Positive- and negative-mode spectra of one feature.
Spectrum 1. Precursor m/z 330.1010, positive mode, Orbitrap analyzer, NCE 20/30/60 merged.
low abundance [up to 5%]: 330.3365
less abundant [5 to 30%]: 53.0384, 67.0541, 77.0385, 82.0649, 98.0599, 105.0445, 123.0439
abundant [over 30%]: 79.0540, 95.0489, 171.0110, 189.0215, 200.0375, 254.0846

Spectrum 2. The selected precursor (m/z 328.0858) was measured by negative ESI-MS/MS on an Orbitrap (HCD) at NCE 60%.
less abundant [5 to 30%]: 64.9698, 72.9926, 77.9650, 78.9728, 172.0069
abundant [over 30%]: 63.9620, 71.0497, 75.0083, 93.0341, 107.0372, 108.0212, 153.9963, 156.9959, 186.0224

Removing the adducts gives 329.0937 from 330.1010 as [M+H]+; 329.0931 from 328.0858 as [M-H]-.
Proposed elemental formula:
C14H19NO6S
Give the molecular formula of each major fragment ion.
from the [M+H]+ precursor, 254.0846 C12H16NO3S+; 200.0375 C8H10NO3S+; 189.0215 C7H9O4S+; 171.0110 C7H7O3S+; 95.0489 C6H7O+
SMILES:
COc1ccccc1S(=O)(=O)N1CCC(OCC(=O)O)CC1
